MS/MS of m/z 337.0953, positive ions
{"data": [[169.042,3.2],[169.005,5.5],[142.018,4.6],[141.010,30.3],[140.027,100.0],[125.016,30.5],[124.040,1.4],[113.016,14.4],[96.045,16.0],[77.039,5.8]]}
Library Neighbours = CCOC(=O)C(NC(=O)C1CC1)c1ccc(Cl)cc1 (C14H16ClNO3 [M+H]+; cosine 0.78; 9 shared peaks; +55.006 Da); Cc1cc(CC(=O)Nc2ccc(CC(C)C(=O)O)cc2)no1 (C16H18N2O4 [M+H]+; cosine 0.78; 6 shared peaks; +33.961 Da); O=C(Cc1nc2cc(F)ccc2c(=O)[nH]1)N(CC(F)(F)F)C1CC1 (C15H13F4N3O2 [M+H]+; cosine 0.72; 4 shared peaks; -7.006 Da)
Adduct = [M+H]+
Neutral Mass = 336.0877
Formula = C16H17ClN2O4
Groups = ester, amide, benzene ring, aryl chloride
Smiles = CCOC(=O)C(NC(=O)Cc1cc(C)on1)c1ccc(Cl)cc1
Instrument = Bruker timsTOF Pro 2
Collision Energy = 40 eV
Ccs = 181.6
